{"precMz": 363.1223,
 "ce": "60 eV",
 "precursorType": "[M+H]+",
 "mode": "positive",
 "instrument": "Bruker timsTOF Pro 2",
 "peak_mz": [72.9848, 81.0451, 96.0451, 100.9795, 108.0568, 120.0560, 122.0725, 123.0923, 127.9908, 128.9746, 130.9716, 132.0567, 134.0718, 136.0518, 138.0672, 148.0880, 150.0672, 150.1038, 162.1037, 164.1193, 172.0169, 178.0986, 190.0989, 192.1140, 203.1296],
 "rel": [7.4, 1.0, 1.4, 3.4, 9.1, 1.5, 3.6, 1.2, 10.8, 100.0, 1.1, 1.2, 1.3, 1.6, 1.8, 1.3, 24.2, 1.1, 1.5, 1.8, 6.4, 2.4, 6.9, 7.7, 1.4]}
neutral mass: 362.1146
fragments: 192.1140 C10H14N3O+, 172.0169 C7H7ClNO2+, 128.9746 C5H2ClO2+, 127.9908 C5H3ClNO+, 72.9848 C3H2Cl+
formula: C17H19ClN4O3
smiles: O=C(c1ccc(Cl)o1)N1CCOC(c2ccnc(N3CCCC3)n2)C1
